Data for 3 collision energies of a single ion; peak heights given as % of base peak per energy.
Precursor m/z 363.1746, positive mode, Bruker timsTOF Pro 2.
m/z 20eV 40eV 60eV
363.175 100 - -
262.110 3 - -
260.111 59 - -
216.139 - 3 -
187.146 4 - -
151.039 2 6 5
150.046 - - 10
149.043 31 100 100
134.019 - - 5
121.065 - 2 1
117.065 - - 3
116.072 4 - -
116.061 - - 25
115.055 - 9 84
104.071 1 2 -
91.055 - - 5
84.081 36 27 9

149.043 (C9H9S+) becomes the base peak at high energy, while 363.175 (C19H27N2O3S+) holds that role at low energy.
1. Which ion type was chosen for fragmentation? [M+H]+
2. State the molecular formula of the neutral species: C19H26N2O3S
3. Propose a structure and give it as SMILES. CCN(CC(=O)O)C1CCN(C(=O)C2SCCc3ccccc32)CC1
